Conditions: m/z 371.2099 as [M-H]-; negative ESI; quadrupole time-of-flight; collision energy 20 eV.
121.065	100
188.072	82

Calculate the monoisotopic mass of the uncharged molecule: 372.2161. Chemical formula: C20H28N4O3. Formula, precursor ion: C20H27N4O3-. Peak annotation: 188.072 C11H10NO2-, 121.065 C8H9O-. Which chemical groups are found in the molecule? urea, benzene ring, morpholine, pyrazole. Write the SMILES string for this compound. Cc1cc(C)cc(OCCNC(=O)N2CCOC(C)(c3cnn(C)c3)C2)c1.
